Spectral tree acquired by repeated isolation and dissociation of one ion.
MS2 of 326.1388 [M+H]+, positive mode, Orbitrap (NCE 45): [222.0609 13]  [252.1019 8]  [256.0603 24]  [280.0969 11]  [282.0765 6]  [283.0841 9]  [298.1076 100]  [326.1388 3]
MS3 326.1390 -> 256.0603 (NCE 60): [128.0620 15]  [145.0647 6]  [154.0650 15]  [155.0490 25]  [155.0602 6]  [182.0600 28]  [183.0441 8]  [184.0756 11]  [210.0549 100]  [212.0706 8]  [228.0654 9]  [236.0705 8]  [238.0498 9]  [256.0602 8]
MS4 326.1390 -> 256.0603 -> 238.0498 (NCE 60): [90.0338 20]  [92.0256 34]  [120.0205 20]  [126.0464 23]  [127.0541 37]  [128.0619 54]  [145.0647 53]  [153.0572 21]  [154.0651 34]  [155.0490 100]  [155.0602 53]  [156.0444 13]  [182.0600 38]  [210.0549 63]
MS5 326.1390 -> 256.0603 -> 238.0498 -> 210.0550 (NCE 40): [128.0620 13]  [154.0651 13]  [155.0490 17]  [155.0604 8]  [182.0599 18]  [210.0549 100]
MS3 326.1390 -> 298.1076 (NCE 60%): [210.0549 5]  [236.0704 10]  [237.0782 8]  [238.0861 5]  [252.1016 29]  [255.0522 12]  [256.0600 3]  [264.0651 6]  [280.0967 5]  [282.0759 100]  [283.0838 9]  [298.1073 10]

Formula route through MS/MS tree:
C19H20NO4+ -(C5H10)-> C14H10NO4+ -(H2O)-> C14H8NO3+ -(CO)-> C13H8NO2+
C19H20NO4+ -(C2H4)-> C17H16NO4+
1. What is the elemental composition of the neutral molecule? C19H19NO4
2. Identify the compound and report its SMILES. c1(C)nc2oc3ccc(C(C)C)cc3c(=O)c2cc1C(=O)OCC
